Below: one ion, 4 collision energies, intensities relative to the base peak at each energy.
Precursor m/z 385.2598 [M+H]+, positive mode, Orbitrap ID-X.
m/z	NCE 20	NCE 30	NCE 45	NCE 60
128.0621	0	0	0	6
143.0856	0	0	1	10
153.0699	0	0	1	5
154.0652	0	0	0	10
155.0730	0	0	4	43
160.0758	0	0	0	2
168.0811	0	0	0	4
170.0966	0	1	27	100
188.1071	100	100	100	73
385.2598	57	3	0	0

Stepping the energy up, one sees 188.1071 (C12H14NO+) lose its lead to 170.0966 (C12H12N+).
1. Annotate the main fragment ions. 188.1071 C12H14NO+, 170.0966 C12H12N+, 155.0730 C11H9N+, 143.0856 C11H11+
2. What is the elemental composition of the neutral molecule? C22H32N4O2
3. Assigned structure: C1CN(C2CCN(C)C2=O)CCC1NC(=O)c1cc(C)ccc1N1CCCC1
